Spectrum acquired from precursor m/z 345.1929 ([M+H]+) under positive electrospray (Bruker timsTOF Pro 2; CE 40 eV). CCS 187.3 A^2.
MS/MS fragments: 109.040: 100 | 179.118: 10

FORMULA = C18H24N4O3
SMILES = O=C(OC)C(NC(=O)c1cnn(C(CC)CC)c1C)c1ccccn1
